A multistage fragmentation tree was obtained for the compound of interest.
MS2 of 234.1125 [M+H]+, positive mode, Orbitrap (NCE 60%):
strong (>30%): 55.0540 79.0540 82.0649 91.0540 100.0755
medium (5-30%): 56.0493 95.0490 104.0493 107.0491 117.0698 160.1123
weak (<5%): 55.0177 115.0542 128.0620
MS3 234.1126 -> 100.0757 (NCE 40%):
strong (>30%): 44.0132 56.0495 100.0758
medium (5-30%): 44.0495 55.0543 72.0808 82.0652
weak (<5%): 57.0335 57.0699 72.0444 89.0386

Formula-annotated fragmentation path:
C13H16NO3+ -(C8H6O2)-> C5H10NO+
Q: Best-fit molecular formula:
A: C13H15NO3
Q: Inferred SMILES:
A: C(C(=O)O)(c1ccccc1)N1CCCCC1=O
Q: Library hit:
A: 2-(2-oxopiperidin-1-yl)-2-phenylacetic acid
